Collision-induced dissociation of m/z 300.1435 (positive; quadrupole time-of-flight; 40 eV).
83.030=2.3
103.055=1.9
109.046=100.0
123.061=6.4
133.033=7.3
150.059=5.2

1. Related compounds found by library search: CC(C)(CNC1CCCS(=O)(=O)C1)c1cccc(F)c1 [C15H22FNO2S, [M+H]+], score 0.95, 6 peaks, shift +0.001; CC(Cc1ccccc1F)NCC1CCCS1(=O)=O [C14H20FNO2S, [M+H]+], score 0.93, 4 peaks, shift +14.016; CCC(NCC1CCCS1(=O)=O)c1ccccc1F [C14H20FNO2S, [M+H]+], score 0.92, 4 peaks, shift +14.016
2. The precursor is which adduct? [M+H]+
3. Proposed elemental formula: C15H22FNO2S
4. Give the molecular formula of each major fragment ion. 150.059 C5H12NO2S+; 133.033 C5H9O2S+; 123.061 C8H8F+; 109.046 C7H6F+
5. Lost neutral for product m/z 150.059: C10H11F
6. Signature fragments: 109.046 = fluorobenzyl
7. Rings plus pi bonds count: 5
8. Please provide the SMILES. C1(NCC(C)(C)c2ccccc2F)CCCS(=O)(=O)C1
